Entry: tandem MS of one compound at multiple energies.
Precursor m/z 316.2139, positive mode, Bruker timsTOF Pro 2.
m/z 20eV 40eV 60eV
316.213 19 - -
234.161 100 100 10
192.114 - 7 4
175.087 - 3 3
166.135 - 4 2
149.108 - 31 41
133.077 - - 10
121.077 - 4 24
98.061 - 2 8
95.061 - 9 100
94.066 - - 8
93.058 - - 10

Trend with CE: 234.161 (C13H20N3O+) dominant early, 95.061 (C5H7N2+) dominant late.
1. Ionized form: [M+H]+
2. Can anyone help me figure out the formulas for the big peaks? 234.161 C13H20N3O+; 149.108 C9H13N2+; 121.077 C7H9N2+; 95.061 C5H7N2+
3. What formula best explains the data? C17H25N5O
4. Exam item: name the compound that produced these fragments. 4-(2-methyl-1H-imidazol-1-yl)-1-[3-(5-methyl-1H-pyrazol-3-yl)piperidin-1-yl]butan-1-one
5. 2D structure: Cc1cc(C2CCCN(C(=O)CCCn3ccnc3C)C2)n[nH]1
